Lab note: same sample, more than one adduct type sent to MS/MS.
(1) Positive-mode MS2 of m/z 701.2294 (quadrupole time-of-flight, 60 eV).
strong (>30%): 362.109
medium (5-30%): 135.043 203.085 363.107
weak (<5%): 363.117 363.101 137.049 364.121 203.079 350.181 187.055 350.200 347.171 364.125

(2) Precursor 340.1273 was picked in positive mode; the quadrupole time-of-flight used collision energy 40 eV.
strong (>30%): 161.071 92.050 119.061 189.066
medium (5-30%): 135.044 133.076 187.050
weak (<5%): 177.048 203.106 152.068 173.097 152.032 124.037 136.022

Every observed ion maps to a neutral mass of 339.1201 from 701.2294 as [2M+Na]+, 339.1200 from 340.1273 as [M+H]+.
Q: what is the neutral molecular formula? C16H16F3N3O2
What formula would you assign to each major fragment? from the [M+H]+ precursor, 189.066 C10H9N2O2+, 161.071 C9H9N2O+, 133.076 C8H9N2+, 119.061 C7H7N2+, 92.050 C6H6N+
What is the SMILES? Cc1ccc2ncc(C(=O)N(CC(F)(F)F)C3CCC3)c(=O)n2c1
